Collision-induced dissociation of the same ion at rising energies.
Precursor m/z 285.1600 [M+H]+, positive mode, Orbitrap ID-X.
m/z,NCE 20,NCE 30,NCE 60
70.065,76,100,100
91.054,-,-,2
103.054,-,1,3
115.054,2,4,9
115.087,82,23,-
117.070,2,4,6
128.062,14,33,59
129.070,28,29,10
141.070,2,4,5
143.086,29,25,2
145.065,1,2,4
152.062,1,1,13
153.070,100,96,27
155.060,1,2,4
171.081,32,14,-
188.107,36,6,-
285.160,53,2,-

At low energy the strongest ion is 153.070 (C12H9+), but at high energy 70.065 (C4H8N+) outgrows it.
1. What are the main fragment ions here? 188.107 C12H14NO+; 171.081 C12H11O+; 153.070 C12H9+; 152.062 C12H8+; 143.086 C11H11+; 129.070 C10H9+; 128.062 C10H8+; 115.087 C5H11N2O+
2. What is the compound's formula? C17H20N2O2
3. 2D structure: C#CCOC1Cc2ccccc2C1NC(=O)C1CCCN1
